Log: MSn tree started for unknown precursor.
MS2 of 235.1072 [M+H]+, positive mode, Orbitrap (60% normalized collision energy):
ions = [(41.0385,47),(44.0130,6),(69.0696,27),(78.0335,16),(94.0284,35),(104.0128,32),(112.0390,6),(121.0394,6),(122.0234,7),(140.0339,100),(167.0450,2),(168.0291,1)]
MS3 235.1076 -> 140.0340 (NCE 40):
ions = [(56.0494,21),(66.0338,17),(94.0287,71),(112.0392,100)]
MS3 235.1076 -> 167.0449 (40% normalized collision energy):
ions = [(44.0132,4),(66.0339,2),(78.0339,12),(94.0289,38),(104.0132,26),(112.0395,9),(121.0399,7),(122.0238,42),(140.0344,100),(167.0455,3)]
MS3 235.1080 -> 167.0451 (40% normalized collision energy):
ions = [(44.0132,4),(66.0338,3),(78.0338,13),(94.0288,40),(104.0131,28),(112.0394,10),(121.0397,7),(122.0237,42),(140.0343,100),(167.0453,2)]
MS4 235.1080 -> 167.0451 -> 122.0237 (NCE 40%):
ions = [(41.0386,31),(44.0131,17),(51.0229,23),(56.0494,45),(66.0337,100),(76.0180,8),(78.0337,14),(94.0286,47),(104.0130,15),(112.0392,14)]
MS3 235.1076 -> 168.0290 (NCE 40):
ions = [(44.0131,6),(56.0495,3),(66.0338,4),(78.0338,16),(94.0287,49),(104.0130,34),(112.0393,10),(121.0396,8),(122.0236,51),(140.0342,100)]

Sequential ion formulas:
C12H15N2O3+ -(C5H8)-> C7H7N2O3+ -(CH3NO)-> C6H4NO2+
Formula: C12H14N2O3
Smiles: O=C(NC1(C)CCC1)c1cccc(C(=O)O)n1
